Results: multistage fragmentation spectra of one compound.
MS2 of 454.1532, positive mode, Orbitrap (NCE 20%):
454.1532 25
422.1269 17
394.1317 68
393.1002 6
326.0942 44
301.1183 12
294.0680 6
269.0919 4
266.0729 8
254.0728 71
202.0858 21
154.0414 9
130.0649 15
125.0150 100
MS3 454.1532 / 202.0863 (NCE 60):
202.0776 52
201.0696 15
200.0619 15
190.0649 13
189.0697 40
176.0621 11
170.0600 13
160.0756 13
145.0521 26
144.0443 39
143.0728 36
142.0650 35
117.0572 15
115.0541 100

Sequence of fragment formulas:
C24H25ClN3O4+, minus C12H13ClN2O2 gives C12H12NO2+
{"adduct": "[M+H]+", "formula": "C24H24ClN3O4", "smiles": "COC(=O)C(Cc1c[nH]c2ccccc12)NC(=O)C1CC(=O)N(Cc2ccc(Cl)cc2)C1"}
